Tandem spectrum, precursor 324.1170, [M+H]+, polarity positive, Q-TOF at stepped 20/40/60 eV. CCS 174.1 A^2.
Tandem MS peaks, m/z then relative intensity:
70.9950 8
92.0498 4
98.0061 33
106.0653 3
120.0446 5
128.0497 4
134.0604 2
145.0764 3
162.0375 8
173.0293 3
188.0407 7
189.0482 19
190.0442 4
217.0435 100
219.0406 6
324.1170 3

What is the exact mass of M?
323.1092
Formula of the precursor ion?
C18H18N3OS+
Elemental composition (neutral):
C18H17N3OS
Structure, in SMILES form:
CN(C(=O)c1cccc(NCc2cscn2)c1)c1ccccc1
